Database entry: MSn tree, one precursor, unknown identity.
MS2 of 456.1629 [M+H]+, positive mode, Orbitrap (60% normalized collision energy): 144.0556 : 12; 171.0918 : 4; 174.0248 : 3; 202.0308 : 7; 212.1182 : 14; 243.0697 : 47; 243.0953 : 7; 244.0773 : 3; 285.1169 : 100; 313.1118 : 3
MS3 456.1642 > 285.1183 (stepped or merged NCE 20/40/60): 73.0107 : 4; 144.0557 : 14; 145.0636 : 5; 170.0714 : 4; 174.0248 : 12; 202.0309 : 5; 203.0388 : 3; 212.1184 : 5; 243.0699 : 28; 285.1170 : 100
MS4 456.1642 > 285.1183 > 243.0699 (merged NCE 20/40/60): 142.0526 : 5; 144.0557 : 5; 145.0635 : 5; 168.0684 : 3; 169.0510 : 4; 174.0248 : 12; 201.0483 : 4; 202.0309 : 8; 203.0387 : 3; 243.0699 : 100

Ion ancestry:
C21H26N7OS2+ -(C6H9N3OS)-> C15H17N4S+ -(C3H6)-> C12H11N4S+
formula	C21H25N7OS2
smiles	CCCc1nnc(NC(=O)C(CC)Sc2nnc3c4ccccc4n(CCC)c3n2)s1
